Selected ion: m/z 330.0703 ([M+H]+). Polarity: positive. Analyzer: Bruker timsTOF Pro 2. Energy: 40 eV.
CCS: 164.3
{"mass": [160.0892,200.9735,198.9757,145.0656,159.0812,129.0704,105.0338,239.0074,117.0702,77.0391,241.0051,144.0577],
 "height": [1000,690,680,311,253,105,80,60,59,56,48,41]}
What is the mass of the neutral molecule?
329.0627
Formula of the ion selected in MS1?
C14H21BrNO3+
Assign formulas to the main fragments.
239.0074 C11H12BrO+, 198.9757 C8H8BrO+, 160.0892 C11H12O+, 159.0812 C11H11O+, 145.0656 C10H9O+, 129.0704 C10H9+, 117.0702 C9H9+, 105.0338 C7H5O+
m/z 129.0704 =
C10H9+
Going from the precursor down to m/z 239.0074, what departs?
C3H9NO2
Do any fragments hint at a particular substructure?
77.0391 = phenyl
Neutral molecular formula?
C14H20BrNO3
Ring/double-bond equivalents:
5
Groups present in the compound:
amide; alcohol; methoxy; benzene ring; aryl bromide
Can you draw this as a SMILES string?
CCC(=O)NCC(CO)Cc1ccc(OC)c(Br)c1
